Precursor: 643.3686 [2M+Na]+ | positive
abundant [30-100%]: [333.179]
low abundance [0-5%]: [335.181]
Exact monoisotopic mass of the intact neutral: 310.1893
Molecular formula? C16H26N2O4
Exercise: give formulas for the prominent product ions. 333.179 C16H26N2NaO4+
MS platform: Bruker timsTOF Pro 2
CE: 60 eV
CCS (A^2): 267.8
